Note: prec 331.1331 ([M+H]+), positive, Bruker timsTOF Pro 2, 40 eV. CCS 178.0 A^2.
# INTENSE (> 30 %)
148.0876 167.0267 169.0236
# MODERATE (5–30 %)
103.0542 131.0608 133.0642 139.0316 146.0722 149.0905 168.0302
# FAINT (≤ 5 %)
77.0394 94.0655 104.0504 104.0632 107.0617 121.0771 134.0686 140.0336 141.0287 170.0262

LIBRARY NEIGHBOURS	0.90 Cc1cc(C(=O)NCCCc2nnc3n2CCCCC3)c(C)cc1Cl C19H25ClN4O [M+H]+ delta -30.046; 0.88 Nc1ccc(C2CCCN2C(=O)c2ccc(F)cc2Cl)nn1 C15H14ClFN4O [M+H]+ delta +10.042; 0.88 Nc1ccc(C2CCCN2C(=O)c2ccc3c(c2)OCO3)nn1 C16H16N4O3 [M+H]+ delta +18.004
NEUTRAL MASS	330.1247
FORMULA	C17H19ClN4O
FRAGMENTS	167.0267 C9H8ClO+, 148.0876 C8H10N3+, 133.0642 C9H9O+
SMILES	C1CCC(c2ccc(N)nn2)N1C(=O)c1cc(C)c(C)cc1Cl
